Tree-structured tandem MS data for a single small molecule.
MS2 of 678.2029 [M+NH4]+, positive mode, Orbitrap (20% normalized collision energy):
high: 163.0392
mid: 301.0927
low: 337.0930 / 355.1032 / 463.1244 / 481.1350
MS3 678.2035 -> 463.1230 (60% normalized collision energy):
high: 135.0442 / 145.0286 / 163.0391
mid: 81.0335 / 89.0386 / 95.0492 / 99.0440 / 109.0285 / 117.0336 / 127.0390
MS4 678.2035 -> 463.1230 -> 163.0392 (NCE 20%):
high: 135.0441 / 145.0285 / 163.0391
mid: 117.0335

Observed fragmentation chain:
C31H36NO16+ -(C9H13NO5)-> C22H23O11+ -(C13H16O8)-> C9H7O3+
Formula: C31H32O16
Smiles: CC(O)(CC(=O)O)CC(=O)OC1C(OC(=O)C=Cc2ccc(O)c(O)c2)CC(O)(C(=O)O)CC1OC(=O)C=Cc1ccc(O)c(O)c1
Name: 4-O-(4-Carboxy-3-hydroxy-3-methylbutanoyl)-3,5-di-O-caffeoylquinic acid
